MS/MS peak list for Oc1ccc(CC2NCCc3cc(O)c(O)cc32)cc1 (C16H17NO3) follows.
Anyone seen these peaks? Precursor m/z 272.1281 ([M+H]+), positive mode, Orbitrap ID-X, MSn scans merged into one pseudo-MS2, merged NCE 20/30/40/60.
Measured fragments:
high [above 30% of base peak]: 95.0491 [C6H7O+] / 107.0491 [C7H7O+] / 115.0542 [C9H7+] / 161.0597 [C10H9O2+]. mid [5-30%]: 51.0230 [C4H3+] / 53.0386 [C4H5+] / 55.0179 / 63.0229 [C5H3+] / 65.0385 [C5H5+] / 77.0385 [C6H5+] / 79.0542 [C6H7+] / 89.0385 [C7H5+] / 91.0542 [C7H7+] / 123.0440 [C7H7O2+] / 143.0491 [C10H7O+] / 145.0648 [C10H9O+] / 255.1020 [C16H15O3+] / 272.1289 [C16H18NO3+].
